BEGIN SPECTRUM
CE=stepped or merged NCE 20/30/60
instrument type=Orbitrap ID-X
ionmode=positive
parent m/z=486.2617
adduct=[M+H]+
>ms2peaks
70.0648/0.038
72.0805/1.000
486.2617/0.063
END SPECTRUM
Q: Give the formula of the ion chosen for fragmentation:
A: C27H32N7O2+
Q: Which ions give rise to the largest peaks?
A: 72.0805 C4H10N+; 70.0648 C4H8N+
Q: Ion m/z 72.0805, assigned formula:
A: C4H10N+
Q: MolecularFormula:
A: C27H31N7O2
Q: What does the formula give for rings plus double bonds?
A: 16
Q: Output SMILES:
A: C=CC(=O)Nc1cc(Nc2nccc(-c3c[nH]c4ccccc34)n2)c(OC)cc1N(C)CCN(C)C
